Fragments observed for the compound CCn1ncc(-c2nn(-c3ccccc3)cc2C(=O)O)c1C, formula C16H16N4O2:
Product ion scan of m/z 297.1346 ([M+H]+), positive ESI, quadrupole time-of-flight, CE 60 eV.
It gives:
- HIGH (over 30%): 77.0395 [C6H5+]
- MID (5 to 30%): 104.0502,116.0502,120.0562,148.0513,148.0874
- LOW (up to 5%): 70.0662,89.0394,92.0502 [C6H6N+],105.0451,117.0577,127.0549,130.0663,152.0552,155.0614 [C10H7N2+],167.0722,179.0614,195.0929,196.0900,206.0722 [C13H8N3+]
